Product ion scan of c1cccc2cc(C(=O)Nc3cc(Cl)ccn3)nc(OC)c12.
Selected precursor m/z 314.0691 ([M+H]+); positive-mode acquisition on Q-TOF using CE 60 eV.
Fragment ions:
89.0389	4
114.0344	3	C8H4N+
115.0422	53	C8H5N+
143.0372	100
158.0605	11	C10H8NO+
CCS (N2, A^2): 170.2
